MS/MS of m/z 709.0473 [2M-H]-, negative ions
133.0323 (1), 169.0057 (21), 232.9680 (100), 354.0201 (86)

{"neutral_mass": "355.0281", "formula": "C15H14ClNO5S", "groups": "carboxylic acid; phenol; aniline nitrogen; sulfonamide; benzene ring; aryl chloride", "smiles": "Cc1cc(C(=O)O)cc(S(=O)(=O)N(C)c2ccc(O)cc2)c1Cl", "instrument": "Bruker timsTOF Pro 2", "collision_energy": "stepped 20/40/60 eV", "ccs": "248.1"}
